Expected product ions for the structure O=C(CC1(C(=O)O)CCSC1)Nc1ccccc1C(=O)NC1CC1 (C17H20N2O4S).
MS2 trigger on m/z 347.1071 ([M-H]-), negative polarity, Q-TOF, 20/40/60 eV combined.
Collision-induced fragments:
92.0504:32 157.0769:14 175.0875:62 239.1188:11 269.1291:9 283.1085:19 329.0963:100 347.1067:24
CCS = 255.0
